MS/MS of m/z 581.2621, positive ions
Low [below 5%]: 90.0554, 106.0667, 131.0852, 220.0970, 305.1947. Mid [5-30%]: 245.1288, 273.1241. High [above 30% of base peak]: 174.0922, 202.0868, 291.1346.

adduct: [2M+H]+
formula: C15H18N2O4
fragments: 291.1346 C15H19N2O4+, 273.1241 C15H17N2O3+, 245.1288 C14H17N2O2+, 202.0868 C12H12NO2+, 174.0922 C11H12NO+
smiles: CC(NC(=O)Cc1ccc(N2CCCC2=O)cc1)C(=O)O
name: (2R)-2-{2-[4-(2-oxopyrrolidin-1-yl)phenyl]acetamido}propanoic acid
instrument: Bruker timsTOF Pro 2
collision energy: stepped 20/40/60 eV
ccs: 232.1
